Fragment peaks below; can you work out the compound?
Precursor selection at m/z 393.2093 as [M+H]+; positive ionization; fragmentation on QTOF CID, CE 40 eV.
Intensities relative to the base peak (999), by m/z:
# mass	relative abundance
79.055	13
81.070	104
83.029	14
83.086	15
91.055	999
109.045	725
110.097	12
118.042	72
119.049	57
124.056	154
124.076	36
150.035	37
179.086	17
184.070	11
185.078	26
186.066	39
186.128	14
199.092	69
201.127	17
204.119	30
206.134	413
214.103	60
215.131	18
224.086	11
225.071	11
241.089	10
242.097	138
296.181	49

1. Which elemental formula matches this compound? C23H25FN4O
2. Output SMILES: O=C(c1ccc(Cn2cncn2)cc1)N(Cc1ccc(F)cc1)C1CCCCC1
